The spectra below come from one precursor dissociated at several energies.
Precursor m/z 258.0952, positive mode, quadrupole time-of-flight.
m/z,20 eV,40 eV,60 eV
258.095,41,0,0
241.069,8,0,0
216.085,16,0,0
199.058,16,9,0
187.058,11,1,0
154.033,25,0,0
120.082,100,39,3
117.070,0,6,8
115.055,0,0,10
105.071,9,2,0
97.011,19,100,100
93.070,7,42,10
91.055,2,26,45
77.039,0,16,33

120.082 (C8H10N+) rules the low-energy spectrum, and 97.011 (C5H5S+) rules the high-energy one.
ADDUCT	[M+H-CH3OH]+
FRAGMENTS	216.085 C13H14NS+, 154.033 C7H8NOS+, 120.082 C8H10N+, 97.011 C5H5S+, 93.070 C7H9+, 91.055 C7H7+, 77.039 C6H5+
FORMULA	C16H19NO2S
SMILES	COCc1ccc(CNC(=O)CCc2cccs2)cc1
NAME	N-{[4-(methoxymethyl)phenyl]methyl}-3-(thiophen-2-yl)propanamide
